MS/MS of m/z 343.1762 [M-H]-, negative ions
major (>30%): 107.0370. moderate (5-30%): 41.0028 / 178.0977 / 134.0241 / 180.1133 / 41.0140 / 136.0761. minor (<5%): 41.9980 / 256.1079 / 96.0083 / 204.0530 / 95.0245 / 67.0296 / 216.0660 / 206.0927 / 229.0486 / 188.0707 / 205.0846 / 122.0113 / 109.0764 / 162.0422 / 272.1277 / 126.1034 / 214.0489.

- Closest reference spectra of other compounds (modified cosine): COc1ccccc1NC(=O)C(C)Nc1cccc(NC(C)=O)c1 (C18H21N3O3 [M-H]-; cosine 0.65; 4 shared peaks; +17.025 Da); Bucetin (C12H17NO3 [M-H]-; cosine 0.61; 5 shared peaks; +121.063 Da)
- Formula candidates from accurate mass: C13H24F4N4O2 (-0.2 ppm), C18H32O2S2 (-2.6 ppm), C18H24N4O3 (-4.0 ppm); 25 CHNOPSFCl formulas within 5 ppm
- Which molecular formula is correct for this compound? C18H24N4O3
- Which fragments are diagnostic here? 41.9980 = cyanate
- Deduced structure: CCOc1ccc(NC(=O)C2CC(=O)NC(N3CCCCC3)=N2)cc1
- Which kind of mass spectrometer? Orbitrap ID-X
- CE: NCE 60
